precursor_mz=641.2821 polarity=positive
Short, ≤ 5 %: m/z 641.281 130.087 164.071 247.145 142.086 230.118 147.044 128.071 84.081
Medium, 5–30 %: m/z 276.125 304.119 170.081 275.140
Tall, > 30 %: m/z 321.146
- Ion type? [2M+H]+
- Calculate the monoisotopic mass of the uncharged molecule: 320.1372
- Provide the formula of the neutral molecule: C16H20N2O5
- Composition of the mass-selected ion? C32H41N4O10+
- Annotated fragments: 321.146 C16H21N2O5+, 304.119 C16H18NO5+, 276.125 C15H18NO4+, 275.140 C15H19N2O3+, 170.081 C8H12NO3+
- Translate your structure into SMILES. CC1(C(=O)O)CCN(C(=O)COc2ccc(CC(N)=O)cc2)C1
- Identify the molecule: 1-{2-[4-(carbamoylmethyl)phenoxy]acetyl}-3-methylpyrrolidine-3-carboxylic acid
- Which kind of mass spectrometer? Bruker timsTOF Pro 2
- CE: stepped 20/40/60 eV
- Collision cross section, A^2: 227.6
